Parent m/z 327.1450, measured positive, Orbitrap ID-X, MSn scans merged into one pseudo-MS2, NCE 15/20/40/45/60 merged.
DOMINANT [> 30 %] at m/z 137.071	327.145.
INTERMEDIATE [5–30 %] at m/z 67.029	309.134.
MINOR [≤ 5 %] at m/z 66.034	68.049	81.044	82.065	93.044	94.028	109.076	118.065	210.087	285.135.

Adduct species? [M+H]+. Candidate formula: C17H18N4O3. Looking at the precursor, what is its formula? C17H19N4O3+. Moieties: amide, ketone, benzene ring, morpholine, pyrimidine. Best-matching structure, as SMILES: C1CN(c2cc(C(=O)Nc3ccc(C(C)=O)cc3)ncn2)CCO1.
